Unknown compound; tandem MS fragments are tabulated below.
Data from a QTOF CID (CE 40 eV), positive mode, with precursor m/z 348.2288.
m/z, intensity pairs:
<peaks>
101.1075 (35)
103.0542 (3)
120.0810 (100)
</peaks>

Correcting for [M+H]+, the parent compound comes out at 348.2288 - 1.0073 = 347.2215 Da.
Accurate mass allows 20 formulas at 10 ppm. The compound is C19H29N3O3 (+1.8 ppm, 7 rings plus double bonds).
What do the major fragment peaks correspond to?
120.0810 C8H10N+, loss of C11H20N2O3; phenylalanine immonium
103.0542 C8H7+, loss of C11H23N3O3
101.1075 C5H13N2+, loss of C14H17NO3
Annotated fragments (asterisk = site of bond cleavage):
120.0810 *NC(*)Cc1ccccc1
103.0542 *C(*)Cc1ccccc1
101.1075 *N1CCN(C)CC1
The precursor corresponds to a C19H29N3O3 species with structure CC(C)C(O)C(=O)NC(Cc1ccccc1)C(=O)N1CCN(C)CC1.
